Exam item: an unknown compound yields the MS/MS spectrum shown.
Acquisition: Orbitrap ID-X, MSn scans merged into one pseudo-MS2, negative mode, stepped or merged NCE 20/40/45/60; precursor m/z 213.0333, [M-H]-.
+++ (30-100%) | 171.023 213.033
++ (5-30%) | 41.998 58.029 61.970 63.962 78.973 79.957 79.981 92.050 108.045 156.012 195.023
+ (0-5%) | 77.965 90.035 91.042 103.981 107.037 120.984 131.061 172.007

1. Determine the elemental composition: C8H10N2O3S
2. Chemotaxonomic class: Benzene and substituted derivatives / Benzenesulfonamides
3. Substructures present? amide, aniline nitrogen, sulfonamide, benzene ring
4. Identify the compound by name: sulfacetamide
5. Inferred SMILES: CC(=O)NS(=O)(=O)c1ccc(N)cc1
